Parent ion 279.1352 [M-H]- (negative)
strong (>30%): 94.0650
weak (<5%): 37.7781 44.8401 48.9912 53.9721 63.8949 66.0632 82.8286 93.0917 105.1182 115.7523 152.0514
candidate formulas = C14H20N2O4 (+0.6 ppm), C15H21FN2S (+5.5 ppm), C14H23ClF2O (+6.9 ppm); 18 CHNOPSFCl formulas within 10 ppm
formula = C14H20N2O4
smiles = Cn1c(C)ccc1C(=O)NCC1(C(=O)O)CCOCC1
instrument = Bruker timsTOF Pro 2
collision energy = 60 eV
ccs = 171.2
